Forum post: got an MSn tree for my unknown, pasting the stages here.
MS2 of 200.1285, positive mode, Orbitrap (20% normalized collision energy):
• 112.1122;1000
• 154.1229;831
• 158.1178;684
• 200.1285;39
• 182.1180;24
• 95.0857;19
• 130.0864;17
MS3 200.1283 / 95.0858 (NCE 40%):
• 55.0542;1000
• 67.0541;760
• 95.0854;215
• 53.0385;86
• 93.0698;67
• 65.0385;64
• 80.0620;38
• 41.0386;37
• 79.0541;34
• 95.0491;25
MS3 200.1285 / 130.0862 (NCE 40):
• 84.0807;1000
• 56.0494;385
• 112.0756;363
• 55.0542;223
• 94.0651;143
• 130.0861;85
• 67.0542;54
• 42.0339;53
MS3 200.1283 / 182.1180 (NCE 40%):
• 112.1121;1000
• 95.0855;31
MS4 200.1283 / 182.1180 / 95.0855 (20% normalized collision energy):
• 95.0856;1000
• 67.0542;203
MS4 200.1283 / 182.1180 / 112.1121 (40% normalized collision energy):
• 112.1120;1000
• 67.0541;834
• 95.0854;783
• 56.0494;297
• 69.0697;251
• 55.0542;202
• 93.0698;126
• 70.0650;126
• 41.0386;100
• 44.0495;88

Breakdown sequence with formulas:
C10H18NO3+, minus C3H7NO3 gives C7H11+
C10H18NO3+, minus C4H6O gives C6H12NO2+
C10H18NO3+, minus H2O gives C10H16NO2+, minus C3H5NO2 gives C7H11+
C10H18NO3+, minus H2O gives C10H16NO2+, minus C3H2O2 gives C7H14N+
adduct	[M+H]+
formula	C10H17NO3
smiles	CC(=O)NC1(C(=O)O)CCCCCC1
